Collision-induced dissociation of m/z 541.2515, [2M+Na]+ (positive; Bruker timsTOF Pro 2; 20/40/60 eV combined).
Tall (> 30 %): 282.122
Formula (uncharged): C14H17N3O2.
